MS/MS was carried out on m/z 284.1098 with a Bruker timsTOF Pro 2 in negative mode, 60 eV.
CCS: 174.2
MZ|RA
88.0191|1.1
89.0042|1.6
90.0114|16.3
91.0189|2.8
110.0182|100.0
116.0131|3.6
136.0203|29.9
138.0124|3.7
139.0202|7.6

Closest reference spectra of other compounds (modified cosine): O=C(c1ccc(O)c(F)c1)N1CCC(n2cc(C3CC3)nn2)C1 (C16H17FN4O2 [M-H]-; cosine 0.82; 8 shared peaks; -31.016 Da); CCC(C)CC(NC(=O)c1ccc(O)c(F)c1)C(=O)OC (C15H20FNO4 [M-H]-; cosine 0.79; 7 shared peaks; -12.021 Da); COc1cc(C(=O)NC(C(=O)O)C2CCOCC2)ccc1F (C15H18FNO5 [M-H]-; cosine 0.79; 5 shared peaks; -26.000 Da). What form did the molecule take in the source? [M-H]-. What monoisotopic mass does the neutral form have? 285.1165. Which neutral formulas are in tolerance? C11H22Cl2FN3 (-1.4 ppm), C17H16FNO2 (+2.0 ppm), C9H20FN3O4S (+4.3 ppm), C12H17ClFN5 (+5.0 ppm), C20H15NO (+6.0 ppm); 26 CHNOPSFCl formulas within 10 ppm. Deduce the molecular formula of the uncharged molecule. C17H16FNO2. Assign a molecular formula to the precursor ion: C17H15FNO2-. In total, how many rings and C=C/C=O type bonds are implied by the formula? 10. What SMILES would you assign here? O=C(c1ccc(O)cc1F)N1CC(Cc2ccccc2)C1. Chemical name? 4-(3-benzylazetidine-1-carbonyl)-3-fluorophenol.
